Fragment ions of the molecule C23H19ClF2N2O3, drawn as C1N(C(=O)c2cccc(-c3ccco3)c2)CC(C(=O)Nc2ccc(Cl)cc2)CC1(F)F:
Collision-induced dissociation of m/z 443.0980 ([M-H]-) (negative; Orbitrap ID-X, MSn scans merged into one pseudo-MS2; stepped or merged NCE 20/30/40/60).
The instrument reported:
{picco 443.097: 0.172; picco 423.090: 1.000; picco 403.084: 0.042; picco 296.072: 0.061; picco 284.072: 0.089; picco 264.066: 0.052; picco 250.087: 0.458; picco 223.076: 0.106; picco 222.092: 0.065; picco 195.081: 0.037; picco 186.056: 0.097; picco 143.050: 0.045; picco 126.011: 0.108; picco 106.030: 0.056; picco 41.998: 0.130; picco 41.003: 0.037}
